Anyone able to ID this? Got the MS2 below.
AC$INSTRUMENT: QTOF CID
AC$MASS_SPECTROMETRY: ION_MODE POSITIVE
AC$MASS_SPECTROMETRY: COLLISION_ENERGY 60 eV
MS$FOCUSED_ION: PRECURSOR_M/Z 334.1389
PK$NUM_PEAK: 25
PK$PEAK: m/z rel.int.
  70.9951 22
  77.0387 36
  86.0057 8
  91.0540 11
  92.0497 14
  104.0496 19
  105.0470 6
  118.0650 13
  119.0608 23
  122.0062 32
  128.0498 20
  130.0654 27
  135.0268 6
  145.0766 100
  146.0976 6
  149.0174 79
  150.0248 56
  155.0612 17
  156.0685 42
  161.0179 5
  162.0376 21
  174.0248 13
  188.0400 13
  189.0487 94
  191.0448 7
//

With [M+H]+ as the ion type, we get M = 334.1389 - 1.0073 = 333.1316.
Only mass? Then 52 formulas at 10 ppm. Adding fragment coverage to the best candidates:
C19H24ClNS -0.5 ppm, 99%
C17H20FN3OS +1.5 ppm, 99%
C20H19N3S +5.0 ppm, 99%
C17H23N3S2 -5.2 ppm, 99%
C10H17F2N9S +6.2 ppm, 97%
No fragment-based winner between C17H20FN3OS and C20H19N3S; C17H20FN3OS is assigned (+1.5 ppm, RDBE 9).
Explaining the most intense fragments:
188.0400 C10H8N2S+, loss of C7H13FNO
174.0248 C9H6N2S+, loss of C8H15FNO
122.0062 C6H4NS+, loss of C11H17FN2O
118.0650 C8H8N+, loss of C9H13FN2OS
104.0496 C7H6N+, loss of C10H15FN2OS
92.0497 C6H6N+, loss of C11H15FN2OS
91.0540 C7H7+, loss of C10H14FN3OS
86.0057 C3H4NS+, loss of C14H17FN2O
77.0387 C6H5+, loss of C11H16FN3OS; phenyl
Product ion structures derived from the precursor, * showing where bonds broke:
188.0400 *Cc1csc(Nc2ccccc2)n1
174.0248 *c1csc(Nc2ccccc2)n1
92.0497 *Nc1ccccc1
86.0057 *c1csc(*)n1
Pretty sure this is (5-fluoro-3-{[2-(phenylamino)-1,3-thiazol-4-yl]methyl}-3-azabicyclo[3.1.1]heptan-1-yl)methanol, C17H20FN3OS, SMILES c1ccc(Nc2nc(CN3CC4(F)CC(CO)(C3)C4)cs2)cc1.
